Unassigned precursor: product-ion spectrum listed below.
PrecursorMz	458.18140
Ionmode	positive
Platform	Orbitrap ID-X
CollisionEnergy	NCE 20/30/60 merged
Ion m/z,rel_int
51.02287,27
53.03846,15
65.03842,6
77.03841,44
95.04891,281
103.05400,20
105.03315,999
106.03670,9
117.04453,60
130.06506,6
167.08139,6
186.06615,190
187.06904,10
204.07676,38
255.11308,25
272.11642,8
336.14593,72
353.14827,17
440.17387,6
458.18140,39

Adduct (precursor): [M+H]+. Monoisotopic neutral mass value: 457.1750. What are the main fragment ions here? 336.14593 C18H18N5O2+; 186.06615 C10H8N3O+; 117.04453 C7H5N2+; 105.03315 C7H5O+; 77.03841 C6H5+. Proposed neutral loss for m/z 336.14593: C7H6O2. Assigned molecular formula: C25H23N5O4. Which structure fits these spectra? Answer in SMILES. COc1cc(NC(=O)c2nn(-c3ccccc3)nc2C)c(OC)cc1NC(=O)c1ccccc1.
